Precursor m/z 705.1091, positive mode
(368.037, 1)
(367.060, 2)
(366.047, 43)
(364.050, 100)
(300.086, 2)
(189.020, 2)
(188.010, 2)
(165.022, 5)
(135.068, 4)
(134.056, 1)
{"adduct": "[2M+Na]+", "formula": "C14H16ClN3O3S", "smiles": "CC(C(=O)NC1CC1)S(=O)(=O)Cc1cn2cc(Cl)ccc2n1", "instrument": "Bruker timsTOF Pro 2", "collision_energy": "20/40/60 eV combined", "ccs": "271.9"}
